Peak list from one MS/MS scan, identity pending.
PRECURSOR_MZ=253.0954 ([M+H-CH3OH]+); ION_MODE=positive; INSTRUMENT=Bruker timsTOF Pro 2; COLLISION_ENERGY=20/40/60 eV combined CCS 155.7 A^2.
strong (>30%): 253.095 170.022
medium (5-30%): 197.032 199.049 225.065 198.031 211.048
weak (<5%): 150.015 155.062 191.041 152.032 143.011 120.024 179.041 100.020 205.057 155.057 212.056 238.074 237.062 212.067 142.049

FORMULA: C14H15F3N2O
GROUPS: methoxy; aniline nitrogen; nitrile; benzene ring; piperidine; trifluoromethyl
SMILES: c1cc(C#N)c(C(F)(F)F)cc1N1CCC(OC)CC1
